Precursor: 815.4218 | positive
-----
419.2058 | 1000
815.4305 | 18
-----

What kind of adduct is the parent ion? [2M+Na]+
What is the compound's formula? C22H28N4O3
MS2 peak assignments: 419.2058 C22H28N4NaO3+
Which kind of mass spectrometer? Bruker timsTOF Pro 2
Energy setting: 20/40/60 eV combined
CCS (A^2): 286.5
